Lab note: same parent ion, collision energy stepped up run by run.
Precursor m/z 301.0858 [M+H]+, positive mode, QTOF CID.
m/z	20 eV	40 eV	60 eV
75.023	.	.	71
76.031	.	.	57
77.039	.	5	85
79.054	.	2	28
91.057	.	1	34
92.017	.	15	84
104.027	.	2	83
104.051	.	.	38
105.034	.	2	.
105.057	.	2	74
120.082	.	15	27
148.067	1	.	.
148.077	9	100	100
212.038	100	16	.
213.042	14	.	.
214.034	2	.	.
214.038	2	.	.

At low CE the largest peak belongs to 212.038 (C9H10NO3S+); by high CE, 148.077 (C9H10NO+) is largest.
What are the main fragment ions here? 212.038 C9H10NO3S+, 148.077 C9H10NO+, 120.082 C8H10N+, 104.027 C7H4O+, 92.017 C2H6NOS+, 79.054 C6H7+, 77.039 C6H5+, 76.031 C6H4+
Elemental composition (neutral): C12H16N2O5S
What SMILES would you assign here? CC(NC(=O)c1ccc(S(=O)(=O)N(C)C)cc1)C(=O)O
